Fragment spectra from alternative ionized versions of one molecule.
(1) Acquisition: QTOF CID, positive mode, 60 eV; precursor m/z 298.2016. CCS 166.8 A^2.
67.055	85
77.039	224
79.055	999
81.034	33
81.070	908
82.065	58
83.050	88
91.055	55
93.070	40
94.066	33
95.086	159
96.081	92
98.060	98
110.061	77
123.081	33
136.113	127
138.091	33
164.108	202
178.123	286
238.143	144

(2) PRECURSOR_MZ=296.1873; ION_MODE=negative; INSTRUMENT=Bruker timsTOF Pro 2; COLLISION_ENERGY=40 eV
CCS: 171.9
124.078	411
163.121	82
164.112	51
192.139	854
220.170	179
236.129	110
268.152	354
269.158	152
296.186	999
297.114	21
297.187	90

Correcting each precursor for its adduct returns 297.1943 from 298.2016 as [M+H]+; 297.1946 from 296.1873 as [M-H]-.
Formula: C16H27NO4
Fragments: from the [M-H]- precursor, 236.129 C13H18NO3-, 220.170 C14H22NO-, 192.139 C12H18NO-, 124.078 C7H10NO-
Smiles: COCCC1(C(=O)N2CCCC(CCC(=O)O)C2)CCC1
